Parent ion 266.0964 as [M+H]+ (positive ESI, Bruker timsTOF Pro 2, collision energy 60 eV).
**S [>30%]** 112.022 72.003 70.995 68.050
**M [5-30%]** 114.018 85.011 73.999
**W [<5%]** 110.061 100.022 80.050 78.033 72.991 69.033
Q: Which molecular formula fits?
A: C12H15N3O2S
Q: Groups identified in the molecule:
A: amide; thiazole
Q: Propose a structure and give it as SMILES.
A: Cc1csc(CNC(=O)Cc2c(C)noc2C)n1
